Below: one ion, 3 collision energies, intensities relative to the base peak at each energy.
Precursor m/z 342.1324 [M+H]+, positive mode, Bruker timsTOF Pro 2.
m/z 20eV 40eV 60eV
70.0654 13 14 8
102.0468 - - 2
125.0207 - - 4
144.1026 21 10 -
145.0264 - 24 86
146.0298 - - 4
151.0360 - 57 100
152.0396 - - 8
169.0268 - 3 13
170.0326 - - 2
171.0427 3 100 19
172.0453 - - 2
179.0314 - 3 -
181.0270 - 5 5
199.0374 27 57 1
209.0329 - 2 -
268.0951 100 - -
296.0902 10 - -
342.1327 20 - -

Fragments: 296.0902 C15H13F3NO2+, 268.0951 C14H13F3NO+, 199.0374 C10H6F3O+, 171.0427 C9H6F3+, 169.0268 C9H4F3+, 145.0264 C7H4F3+, 144.1026 C7H14NO2+, 70.0654 C4H8N+
Formula: C17H18F3NO3
Name: ethyl (2R)-1-[2-(3,4,5-trifluorophenyl)cyclopropanecarbonyl]pyrrolidine-2-carboxylate
Smiles: CCOC(=O)C1CCCN1C(=O)C1CC1c1cc(F)c(F)c(F)c1
